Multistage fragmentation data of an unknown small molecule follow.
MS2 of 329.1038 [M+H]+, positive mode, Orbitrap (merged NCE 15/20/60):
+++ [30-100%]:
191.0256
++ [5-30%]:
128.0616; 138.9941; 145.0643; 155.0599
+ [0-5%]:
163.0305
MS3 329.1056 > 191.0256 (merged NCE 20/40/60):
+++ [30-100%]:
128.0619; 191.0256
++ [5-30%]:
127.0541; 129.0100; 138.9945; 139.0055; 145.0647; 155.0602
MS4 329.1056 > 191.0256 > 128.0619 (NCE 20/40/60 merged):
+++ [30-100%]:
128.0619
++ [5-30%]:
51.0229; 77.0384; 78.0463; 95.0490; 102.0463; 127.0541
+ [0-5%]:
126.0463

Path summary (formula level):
C18H18ClN2O2+ -(C7H10N2O)-> C11H8ClO+ -(CClO)-> C10H8+
Formula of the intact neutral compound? C18H17ClN2O2
Annotation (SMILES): c1cc(-c2ccc(CNCCOc3ccccn3)o2)ccc1Cl
